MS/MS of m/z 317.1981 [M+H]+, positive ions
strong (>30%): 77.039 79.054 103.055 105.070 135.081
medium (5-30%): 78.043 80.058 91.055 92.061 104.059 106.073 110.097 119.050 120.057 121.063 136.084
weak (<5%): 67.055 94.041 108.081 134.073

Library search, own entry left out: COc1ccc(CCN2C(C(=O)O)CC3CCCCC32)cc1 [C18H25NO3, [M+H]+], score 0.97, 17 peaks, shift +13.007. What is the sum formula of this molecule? C17H24N4O2. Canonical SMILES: COc1ccc(CCN2CCCC(O)(Cn3ccnn3)C2)cc1. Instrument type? Bruker timsTOF Pro 2. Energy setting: 60 eV. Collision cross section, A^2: 170.7.
